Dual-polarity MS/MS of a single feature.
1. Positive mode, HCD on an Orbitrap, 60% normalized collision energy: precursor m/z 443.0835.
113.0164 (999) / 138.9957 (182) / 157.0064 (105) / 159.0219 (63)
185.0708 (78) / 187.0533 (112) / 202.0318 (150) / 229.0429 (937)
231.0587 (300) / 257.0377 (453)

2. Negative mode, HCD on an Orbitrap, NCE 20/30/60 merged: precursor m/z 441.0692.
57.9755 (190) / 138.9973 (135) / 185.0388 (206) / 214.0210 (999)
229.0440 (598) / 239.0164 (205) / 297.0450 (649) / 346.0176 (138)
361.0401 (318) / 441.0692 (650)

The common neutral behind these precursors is 442.0762 from 443.0835 as [M+H]+; 442.0765 from 441.0692 as [M-H]-.
Give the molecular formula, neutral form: C20H18N4O4S2. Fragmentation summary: from the [M+H]+ precursor, 257.0377 C13H9N2O2S+, 231.0587 C12H11N2OS+, 229.0429 C12H9N2OS+, 138.9957 C5H3N2OS+, 113.0164 C4H5N2S+. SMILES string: CCOC(=O)Cc1csc(NC(=O)c2sc3nc4ccc(OC)cc4cc3c2N)n1.
